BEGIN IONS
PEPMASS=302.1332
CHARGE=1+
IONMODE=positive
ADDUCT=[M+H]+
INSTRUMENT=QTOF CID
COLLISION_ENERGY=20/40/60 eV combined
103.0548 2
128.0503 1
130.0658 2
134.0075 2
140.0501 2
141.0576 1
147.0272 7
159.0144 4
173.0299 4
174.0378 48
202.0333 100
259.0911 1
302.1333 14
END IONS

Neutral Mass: 301.1249
Precursor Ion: C16H20N3OS+
Fragments: 202.0333 C11H8NOS+; 174.0378 C10H8NS+; 159.0144 C9H5NS+
Formula: C16H19N3OS
Rdbe: 9
Groups: amide, tertiary amine, benzene ring, piperazine, thiazole
Smiles: Cc1csc(-c2ccc(C(=O)N3CCN(C)CC3)cc2)n1
Name: 1-methyl-4-[4-(4-methyl-1,3-thiazol-2-yl)benzoyl]piperazine
